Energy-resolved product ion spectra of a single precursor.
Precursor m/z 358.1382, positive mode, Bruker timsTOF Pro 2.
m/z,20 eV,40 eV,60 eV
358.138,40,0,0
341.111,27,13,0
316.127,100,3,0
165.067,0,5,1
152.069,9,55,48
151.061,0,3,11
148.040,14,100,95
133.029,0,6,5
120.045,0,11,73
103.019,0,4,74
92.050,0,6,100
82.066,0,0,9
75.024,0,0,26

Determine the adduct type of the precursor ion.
[M+H]+
Peak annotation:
341.111 C16H16F3N2O3+; 316.127 C14H17F3N3O2+; 152.069 C6H9F3N+; 151.061 C6H8F3N+
Chemical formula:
C16H18F3N3O3
Suggested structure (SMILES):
CC(=O)N1CC(NC(=O)c2cccc(C(N)=O)c2)CCC1C(F)(F)F
Known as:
N1-[1-acetyl-6-(trifluoromethyl)piperidin-3-yl]benzene-1,3-dicarboxamide
